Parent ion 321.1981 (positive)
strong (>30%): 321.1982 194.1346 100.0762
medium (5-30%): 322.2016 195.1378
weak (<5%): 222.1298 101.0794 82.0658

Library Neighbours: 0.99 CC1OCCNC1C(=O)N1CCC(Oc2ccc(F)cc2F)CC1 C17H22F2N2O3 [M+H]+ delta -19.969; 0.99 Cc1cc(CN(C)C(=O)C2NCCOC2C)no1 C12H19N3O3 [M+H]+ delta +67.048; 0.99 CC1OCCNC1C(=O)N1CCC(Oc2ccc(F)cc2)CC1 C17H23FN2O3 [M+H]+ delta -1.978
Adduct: [M+H]+
Candidate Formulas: C15H26F2N2O3 (-1.0 ppm), C18H25FN2O2 (+2.6 ppm), C17H30ClFO2 (-3.2 ppm), C13H25F5N2O (+6.6 ppm); 19 CHNOPSFCl formulas within 10 ppm
Formula: C18H25FN2O2
Precursor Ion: C18H26FN2O2+
Fragments: 194.1346 C12H17FN+; 100.0762 C5H10NO+
Smiles: C1(C(=O)N2CCC(Cc3ccccc3F)CC2)NCCOC1C
Name: (2R,3S)-3-{4-[(2-fluorophenyl)methyl]piperidine-1-carbonyl}-2-methylmorpholine
Instrument: Bruker timsTOF Pro 2
Collision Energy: 20 eV
Ccs: 178.9
